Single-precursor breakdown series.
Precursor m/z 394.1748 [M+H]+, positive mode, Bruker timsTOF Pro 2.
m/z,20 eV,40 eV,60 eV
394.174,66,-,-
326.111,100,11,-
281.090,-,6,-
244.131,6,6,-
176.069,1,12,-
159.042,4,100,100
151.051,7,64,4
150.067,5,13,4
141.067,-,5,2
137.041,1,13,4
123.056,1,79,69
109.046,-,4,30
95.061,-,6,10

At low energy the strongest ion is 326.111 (C15H15F3N3O2+), but at high energy 159.042 (C8H6F3+) outgrows it.
Question: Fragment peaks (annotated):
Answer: 326.111 C15H15F3N3O2+, 159.042 C8H6F3+, 151.051 C7H7N2O2+
Question: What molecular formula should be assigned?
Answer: C20H22F3N3O2
Question: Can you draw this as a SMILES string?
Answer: Cc1nc(C(=O)N(Cc2ccccc2C(F)(F)F)C2CCCC2)c(=O)[nH]c1C
